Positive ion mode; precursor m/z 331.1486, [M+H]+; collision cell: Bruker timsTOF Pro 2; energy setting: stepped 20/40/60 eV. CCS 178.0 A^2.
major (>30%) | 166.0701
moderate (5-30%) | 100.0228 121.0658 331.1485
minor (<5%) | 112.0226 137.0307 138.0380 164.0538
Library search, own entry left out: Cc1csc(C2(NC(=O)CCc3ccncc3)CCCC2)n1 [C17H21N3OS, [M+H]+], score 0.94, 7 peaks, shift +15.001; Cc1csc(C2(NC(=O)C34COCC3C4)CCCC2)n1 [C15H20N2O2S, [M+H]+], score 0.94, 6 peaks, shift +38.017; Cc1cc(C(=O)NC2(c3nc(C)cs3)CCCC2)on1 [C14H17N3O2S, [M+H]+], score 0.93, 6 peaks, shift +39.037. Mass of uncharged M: 330.1402. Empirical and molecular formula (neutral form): C18H22N2O2S. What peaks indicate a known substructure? 121.0658 = methoxybenzyl. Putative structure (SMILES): N(C(=O)Cc1ccc(OC)cc1)C1(c2nc(C)cs2)CCCC1. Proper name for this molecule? 2-(4-methoxyphenyl)-N-[1-(4-methyl-1,3-thiazol-2-yl)cyclopentyl]acetamide.
